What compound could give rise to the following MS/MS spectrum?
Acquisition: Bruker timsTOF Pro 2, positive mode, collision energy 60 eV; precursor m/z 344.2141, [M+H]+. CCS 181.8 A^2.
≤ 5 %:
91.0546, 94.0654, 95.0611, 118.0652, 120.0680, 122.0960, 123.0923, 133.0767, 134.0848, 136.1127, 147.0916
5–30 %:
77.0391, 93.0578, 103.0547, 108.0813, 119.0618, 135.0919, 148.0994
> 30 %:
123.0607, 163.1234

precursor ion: C20H27FN3O+
fragments: 163.1234 C10H15N2+, 148.0994 C9H12N2+, 123.0607 C8H8F+
diagnostic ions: 91.0546 = benzyl/tropylium; 77.0391 = phenyl
formula: C20H26FN3O
groups: tertiary amine, benzene ring, imidazole, aryl fluoride
smiles: CCn1cnc2c1CCN(Cc1cccc(C)c1F)C21CCOCC1
name: 1-ethyl-5-[(2-fluoro-3-methylphenyl)methyl]-1,5,6,7-tetrahydrospiro[imidazo[4,5-c]pyridine-4,4'-oxane]
